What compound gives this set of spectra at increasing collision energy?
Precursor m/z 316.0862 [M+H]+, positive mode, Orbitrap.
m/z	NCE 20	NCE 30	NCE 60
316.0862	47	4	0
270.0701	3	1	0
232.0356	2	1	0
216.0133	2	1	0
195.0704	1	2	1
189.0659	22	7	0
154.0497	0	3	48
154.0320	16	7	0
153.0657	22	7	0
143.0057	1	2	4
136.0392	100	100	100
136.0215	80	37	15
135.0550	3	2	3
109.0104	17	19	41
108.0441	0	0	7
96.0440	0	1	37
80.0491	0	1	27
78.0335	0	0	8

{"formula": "C14H13N5O2S", "smiles": "COc1ncccc1C(=O)NCc1cn(-c2ccsc2)nn1"}
